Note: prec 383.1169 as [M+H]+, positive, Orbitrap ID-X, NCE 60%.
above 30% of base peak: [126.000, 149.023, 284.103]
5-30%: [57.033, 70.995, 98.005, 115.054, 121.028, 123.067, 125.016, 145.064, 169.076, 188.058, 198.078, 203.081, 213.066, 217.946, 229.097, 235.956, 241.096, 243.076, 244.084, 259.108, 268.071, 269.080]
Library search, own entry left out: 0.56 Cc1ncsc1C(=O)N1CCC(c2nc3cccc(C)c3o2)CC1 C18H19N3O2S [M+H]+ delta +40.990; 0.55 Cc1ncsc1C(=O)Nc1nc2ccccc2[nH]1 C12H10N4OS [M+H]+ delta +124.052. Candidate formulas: C16H22ClF3N2OS (+0.7 ppm), C19H18N4O3S (-0.9 ppm), C13H19N8O2PS (+1.8 ppm), C13H23ClF4N2O2S (-2.3 ppm); 70 CHNOPSFCl formulas within 5 ppm. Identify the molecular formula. C19H18N4O3S. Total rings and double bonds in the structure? 13. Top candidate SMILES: COc1ccccc1-c1ccc(=O)n(C2CN(C(=O)c3scnc3C)C2)n1.
